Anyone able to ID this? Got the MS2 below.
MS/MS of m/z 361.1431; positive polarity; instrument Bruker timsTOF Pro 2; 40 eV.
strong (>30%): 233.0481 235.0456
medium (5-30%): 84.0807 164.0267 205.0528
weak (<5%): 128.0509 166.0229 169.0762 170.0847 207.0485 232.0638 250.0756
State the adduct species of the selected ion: [M+H]+. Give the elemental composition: C18H21ClN4O2. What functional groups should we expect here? amide, lactam, benzene ring, pyrazole, aryl chloride. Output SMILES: Cc1nn(-c2ccc(C(=O)NC3CCCCNC3=O)cc2)c(C)c1Cl. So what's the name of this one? 4-(4-chloro-3,5-dimethyl-1H-pyrazol-1-yl)-N-(2-oxoazepan-3-yl)benzamide.
